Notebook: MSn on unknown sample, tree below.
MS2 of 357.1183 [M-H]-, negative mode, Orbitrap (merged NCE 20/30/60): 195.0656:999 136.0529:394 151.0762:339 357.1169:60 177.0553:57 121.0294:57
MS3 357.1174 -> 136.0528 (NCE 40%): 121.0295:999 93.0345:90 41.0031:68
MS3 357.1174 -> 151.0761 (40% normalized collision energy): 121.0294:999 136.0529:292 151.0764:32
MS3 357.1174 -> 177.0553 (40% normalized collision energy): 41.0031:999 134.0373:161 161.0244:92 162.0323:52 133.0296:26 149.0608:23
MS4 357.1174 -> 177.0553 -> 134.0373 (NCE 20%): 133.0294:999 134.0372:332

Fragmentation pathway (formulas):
C16H21O9- -(C8H13O7)-> C8H8O2-
C16H21O9- -(C7H10O7)-> C9H11O2-
C16H21O9- -(C6H12O6)-> C10H9O3- -(C2H3O)-> C8H6O2-
Best-fit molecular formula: C16H22O9. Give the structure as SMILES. COc1ccc(CCC(=O)O)c(OC2OC(CO)C(O)C(O)C2O)c1.
